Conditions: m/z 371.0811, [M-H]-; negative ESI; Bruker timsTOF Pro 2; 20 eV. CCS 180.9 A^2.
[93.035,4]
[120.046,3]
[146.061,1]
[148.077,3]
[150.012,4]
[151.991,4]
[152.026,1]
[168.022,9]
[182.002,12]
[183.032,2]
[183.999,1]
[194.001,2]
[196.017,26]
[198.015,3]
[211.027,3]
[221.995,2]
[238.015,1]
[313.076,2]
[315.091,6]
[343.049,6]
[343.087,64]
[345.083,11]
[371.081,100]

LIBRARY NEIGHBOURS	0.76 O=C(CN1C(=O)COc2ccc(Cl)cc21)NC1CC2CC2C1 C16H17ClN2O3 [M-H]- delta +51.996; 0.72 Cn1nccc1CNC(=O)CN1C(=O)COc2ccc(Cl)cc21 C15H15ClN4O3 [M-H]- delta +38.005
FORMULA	C19H17ClN2O4
FRAGMENTS	343.087 C18H16ClN2O3-, 343.049 C17H12ClN2O4-, 315.091 C17H16ClN2O2-, 196.017 C9H7ClNO2-, 182.002 C8H5ClNO2-, 168.022 C8H7ClNO-, 151.991 C7H3ClNO-, 150.012 C8H5ClN-
SMILES	O=C(CN1C(=O)COc2ccc(Cl)cc21)NC1CCOc2ccccc21
